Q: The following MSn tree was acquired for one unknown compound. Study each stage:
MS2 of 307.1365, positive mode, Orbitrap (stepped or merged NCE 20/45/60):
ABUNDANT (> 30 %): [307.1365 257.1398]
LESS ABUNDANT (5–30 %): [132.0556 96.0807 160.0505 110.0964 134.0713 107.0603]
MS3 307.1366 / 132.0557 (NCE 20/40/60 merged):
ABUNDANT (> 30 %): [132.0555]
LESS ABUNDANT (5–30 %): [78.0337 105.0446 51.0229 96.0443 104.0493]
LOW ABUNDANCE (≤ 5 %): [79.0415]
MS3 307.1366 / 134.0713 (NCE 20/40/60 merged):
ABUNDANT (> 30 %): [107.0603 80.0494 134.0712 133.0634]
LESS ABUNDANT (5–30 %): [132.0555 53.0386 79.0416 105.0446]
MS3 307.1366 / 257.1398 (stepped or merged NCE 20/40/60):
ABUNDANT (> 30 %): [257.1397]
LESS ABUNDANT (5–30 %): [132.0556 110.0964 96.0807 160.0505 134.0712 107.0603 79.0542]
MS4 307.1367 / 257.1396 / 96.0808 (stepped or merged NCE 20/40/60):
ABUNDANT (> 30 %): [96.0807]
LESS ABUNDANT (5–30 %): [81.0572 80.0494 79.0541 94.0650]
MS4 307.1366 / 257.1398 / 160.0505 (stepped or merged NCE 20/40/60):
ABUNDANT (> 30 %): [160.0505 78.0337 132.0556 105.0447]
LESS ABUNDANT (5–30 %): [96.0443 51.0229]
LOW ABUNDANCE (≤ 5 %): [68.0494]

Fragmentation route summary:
C15H17F2N4O+, minus C8H11F2NO gives C7H6N3+
C15H17F2N4O+, minus C8H9F2NO gives C7H8N3+
C15H17F2N4O+, minus CF2 gives C14H17N4O+, minus C8H7N3O gives C6H10N+
C15H17F2N4O+, minus CF2 gives C14H17N4O+, minus C6H11N gives C8H6N3O+
Q: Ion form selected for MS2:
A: [M+H]+
Q: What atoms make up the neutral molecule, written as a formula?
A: C15H16F2N4O
Q: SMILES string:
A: O=C(Cn1ncc2ncccc21)N1CCC2(CC1)CC2(F)F
